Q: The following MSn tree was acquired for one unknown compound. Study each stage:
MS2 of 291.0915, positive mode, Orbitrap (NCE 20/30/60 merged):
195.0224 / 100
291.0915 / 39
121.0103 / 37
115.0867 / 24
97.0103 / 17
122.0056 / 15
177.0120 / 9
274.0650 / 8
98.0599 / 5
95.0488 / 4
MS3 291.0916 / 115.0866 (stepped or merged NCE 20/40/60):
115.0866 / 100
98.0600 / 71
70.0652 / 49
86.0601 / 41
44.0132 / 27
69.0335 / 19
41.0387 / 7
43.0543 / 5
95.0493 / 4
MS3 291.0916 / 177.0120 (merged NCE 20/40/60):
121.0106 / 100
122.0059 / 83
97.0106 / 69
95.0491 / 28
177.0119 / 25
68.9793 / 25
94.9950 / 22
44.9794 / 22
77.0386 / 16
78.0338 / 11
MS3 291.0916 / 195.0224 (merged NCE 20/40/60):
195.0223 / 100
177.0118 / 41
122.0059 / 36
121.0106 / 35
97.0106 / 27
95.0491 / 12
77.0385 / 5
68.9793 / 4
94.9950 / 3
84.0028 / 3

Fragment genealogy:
C13H15N4O2S+, minus C8H4N2OS gives C5H11N2O+
C13H15N4O2S+, minus C5H10N2O gives C8H5N2OS+
1. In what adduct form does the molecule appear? [M+H]+
2. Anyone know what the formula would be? C13H14N4O2S
3. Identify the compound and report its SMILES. NC(=O)C1CCN(C(=O)c2cc(-c3cccs3)[nH]n2)C1
